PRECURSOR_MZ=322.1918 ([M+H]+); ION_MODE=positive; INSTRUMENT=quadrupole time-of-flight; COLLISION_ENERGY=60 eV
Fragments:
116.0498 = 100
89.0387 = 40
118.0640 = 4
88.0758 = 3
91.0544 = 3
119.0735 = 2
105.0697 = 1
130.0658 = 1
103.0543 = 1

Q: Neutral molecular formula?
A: C20H23N3O
Q: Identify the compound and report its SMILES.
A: O1CCN(C(CNCc2cccc(C#N)c2)c2ccccc2)CC1
